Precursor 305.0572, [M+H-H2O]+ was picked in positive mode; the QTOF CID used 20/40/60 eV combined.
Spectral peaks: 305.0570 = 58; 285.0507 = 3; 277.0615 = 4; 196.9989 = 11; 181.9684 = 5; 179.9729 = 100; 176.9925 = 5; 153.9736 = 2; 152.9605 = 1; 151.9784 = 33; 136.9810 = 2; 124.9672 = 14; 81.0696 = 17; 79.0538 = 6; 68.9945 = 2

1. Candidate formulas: C12H13F3N2O3S (+1.8 ppm), C11H18ClF3O3S (-3.8 ppm), C13H16ClFO6 (-4.5 ppm); 94 CHNOPSFCl formulas within 10 ppm
2. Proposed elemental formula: C12H13F3N2O3S
3. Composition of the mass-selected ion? C12H12F3N2O2S+
4. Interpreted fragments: 196.9989 C5H4F3N2OS+; 179.9729 C5HF3NOS+; 151.9784 C4HF3NS+; 81.0696 C6H9+; 79.0538 C6H7+
5. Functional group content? carboxylic acid; amide; thiazole; trifluoromethyl
6. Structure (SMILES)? c1(C(=O)NC2CCC(C(=O)O)CC2)ncsc1C(F)(F)F
